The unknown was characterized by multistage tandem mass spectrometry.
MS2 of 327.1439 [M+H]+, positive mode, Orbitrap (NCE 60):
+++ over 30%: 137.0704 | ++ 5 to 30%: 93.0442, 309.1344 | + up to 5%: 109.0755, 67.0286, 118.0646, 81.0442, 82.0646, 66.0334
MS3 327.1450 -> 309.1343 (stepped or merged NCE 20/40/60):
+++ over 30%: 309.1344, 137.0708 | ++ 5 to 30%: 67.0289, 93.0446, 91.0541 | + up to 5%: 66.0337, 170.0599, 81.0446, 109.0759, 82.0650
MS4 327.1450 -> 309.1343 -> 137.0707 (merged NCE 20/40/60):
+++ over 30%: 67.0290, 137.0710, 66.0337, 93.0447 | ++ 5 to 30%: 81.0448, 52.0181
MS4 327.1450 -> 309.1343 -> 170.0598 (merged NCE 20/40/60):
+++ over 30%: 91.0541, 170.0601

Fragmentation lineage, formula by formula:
C17H19N4O3+ -(H2O)-> C17H17N4O2+
What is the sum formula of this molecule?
C17H18N4O3
In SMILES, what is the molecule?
CC(=O)c1ccc(NC(=O)c2cc(N3CCOCC3)ncn2)cc1
